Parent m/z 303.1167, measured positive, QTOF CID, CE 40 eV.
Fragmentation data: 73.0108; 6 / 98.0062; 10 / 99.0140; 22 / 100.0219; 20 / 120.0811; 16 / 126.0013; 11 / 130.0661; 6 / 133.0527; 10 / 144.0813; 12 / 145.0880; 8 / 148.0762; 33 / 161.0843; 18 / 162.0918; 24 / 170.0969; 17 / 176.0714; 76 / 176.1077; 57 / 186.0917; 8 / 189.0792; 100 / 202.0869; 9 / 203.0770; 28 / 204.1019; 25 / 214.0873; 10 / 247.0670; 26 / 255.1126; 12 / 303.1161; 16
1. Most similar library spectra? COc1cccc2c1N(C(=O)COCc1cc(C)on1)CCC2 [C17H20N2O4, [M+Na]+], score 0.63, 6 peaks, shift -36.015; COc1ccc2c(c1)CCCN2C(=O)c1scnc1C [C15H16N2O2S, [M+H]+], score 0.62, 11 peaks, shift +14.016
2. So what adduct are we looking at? [M+H]+
3. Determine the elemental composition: C16H18N2O2S
4. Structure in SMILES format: COc1ccc(C)c2c1N(C(=O)c1cnc(C)s1)CCC2
5. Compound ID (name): 8-methoxy-5-methyl-1-(2-methyl-1,3-thiazole-5-carbonyl)-1,2,3,4-tetrahydroquinoline
